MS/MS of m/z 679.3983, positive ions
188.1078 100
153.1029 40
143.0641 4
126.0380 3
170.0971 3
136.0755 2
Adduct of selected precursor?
[2M+H]+
Provide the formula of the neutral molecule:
C20H25N3O2
Best-matching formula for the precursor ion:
C40H51N6O4+
What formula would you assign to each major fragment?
188.1078 C12H14NO+; 170.0971 C12H12N+; 153.1029 C8H13N2O+
What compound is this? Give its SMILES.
CC(NCc1noc2c1CCCC2)c1cccc(N2CCCC2=O)c1
What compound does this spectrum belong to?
1-[3-(1-{[(4,5,6,7-tetrahydro-1,2-benzoxazol-3-yl)methyl]amino}ethyl)phenyl]pyrrolidin-2-one
Instrument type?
Bruker timsTOF Pro 2
Collision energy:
60 eV
CCS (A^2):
254.7
